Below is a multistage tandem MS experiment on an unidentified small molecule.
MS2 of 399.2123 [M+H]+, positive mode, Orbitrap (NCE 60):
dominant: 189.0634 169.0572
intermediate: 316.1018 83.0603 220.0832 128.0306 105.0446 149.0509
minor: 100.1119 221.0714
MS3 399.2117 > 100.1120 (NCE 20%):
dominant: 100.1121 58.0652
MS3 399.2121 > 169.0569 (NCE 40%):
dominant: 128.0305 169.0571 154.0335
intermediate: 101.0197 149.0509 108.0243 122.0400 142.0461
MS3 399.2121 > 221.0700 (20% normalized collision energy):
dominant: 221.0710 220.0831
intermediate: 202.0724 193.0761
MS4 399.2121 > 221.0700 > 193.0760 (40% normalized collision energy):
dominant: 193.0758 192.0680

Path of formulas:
C18H26F3N6O+ -(C12H12F3N5O)-> C6H14N+
C18H26F3N6O+ -(C10H19FN4O)-> C8H7F2N2+
1. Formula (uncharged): C18H25F3N6O
2. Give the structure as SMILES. CCCN(CCC)C(=O)c1cc2n(n1)C(C(F)(F)F)CC(c1cnn(C)c1)N2
